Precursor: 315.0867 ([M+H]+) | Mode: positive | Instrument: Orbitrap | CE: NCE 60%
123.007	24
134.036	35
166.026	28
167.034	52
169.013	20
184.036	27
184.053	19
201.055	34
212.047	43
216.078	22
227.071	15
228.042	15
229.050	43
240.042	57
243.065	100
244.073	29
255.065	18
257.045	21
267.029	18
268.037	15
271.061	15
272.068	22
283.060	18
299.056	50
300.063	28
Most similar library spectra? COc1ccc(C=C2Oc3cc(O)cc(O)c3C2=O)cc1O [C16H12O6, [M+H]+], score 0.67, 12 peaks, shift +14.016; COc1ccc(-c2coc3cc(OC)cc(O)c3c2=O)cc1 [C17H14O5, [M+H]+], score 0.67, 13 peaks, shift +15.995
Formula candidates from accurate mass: C17H14O6 (+1.2 ppm), C9H15F5O6 (+1.7 ppm), C10H11F5N4O2 (-2.5 ppm), C12H15ClN4O4 (+4.0 ppm); 31 CHNOPSFCl formulas within 5 ppm
Give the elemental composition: C17H14O6
Assign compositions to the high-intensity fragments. 300.063 C16H12O6+, 299.056 C16H11O6+, 272.068 C15H12O5+, 257.045 C14H9O5+, 255.065 C15H11O4+, 243.065 C14H11O4+, 240.042 C14H8O4+, 134.036 C8H6O2+
Index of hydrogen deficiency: 11
Assigned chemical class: O-methylated isoflavonoids
Which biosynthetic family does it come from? Shikimates and Phenylpropanoids / Isoflavonoids
Proper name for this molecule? Odoratin
Please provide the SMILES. COc1ccc(-c2coc3cc(O)c(OC)cc3c2=O)cc1O
Which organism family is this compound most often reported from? Fabaceae
